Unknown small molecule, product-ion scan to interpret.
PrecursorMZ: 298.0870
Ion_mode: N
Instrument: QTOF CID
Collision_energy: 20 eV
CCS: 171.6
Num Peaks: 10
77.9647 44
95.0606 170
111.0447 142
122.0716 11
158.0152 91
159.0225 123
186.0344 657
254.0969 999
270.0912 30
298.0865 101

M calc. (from [M-H]-): 298.0870 + 1.0073 = 299.0943 Da
Against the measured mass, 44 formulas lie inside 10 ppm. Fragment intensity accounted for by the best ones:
C10H11F2N7O2 +0.2 ppm, 98%
C12H17N3O4S +1.0 ppm, 100%
C7H18ClN7O2S +3.9 ppm, 100%
Tied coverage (C12H17N3O4S / C7H18ClN7O2S). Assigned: C12H17N3O4S | +1.0 ppm | RDBE 6
Proposed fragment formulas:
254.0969 C11H16N3O2S-, loss of carbon dioxide (CO2)
186.0344 C6H8N3O2S-, loss of C6H8O2
159.0225 C5H7N2O2S-, loss of C7H9NO2
111.0447 C6H7O2-, loss of C6H9N3O2S
95.0606 C5H7N2-, loss of C7H9NO4S
These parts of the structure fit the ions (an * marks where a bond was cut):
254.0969 *C1N(S(=O)(=O)c2c(C)n[nH]c2C)CC12CCC2
186.0344 *CN(*)S(=O)(=O)c1c(C)n[nH]c1C
159.0225 *S(=O)(=O)c1c(C)n[nH]c1C
111.0447 *C(C(=O)O)C1(*)CCC1
Identified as Cc1n[nH]c(C)c1S(=O)(=O)N1CC2(CCC2)C1C(=O)O (molecular formula C12H17N3O4S).
